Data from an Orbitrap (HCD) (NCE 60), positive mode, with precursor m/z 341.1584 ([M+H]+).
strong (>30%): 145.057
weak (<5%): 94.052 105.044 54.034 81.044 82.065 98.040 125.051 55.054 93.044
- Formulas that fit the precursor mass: C16H19F3N4O (+0.1 ppm), C11H25N4O6P (-0.1 ppm), C18H25FO3S (+0.8 ppm), C13H29ClN4S2 (-3.2 ppm), C12H21N8O2P (-4.1 ppm); 27 CHNOPSFCl formulas within 5 ppm
- Identify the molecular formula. C16H19F3N4O
- Which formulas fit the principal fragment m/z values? 145.057 C6H7F2N2+, 94.052 C5H6N2+
- Give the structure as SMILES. Fc1cccnc1OC1CCN(Cc2cnn(CC(F)F)c2)CC1
- What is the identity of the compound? 2-[(1-{[1-(2,2-difluoroethyl)-1H-pyrazol-4-yl]methyl}piperidin-4-yl)oxy]-3-fluoropyridine
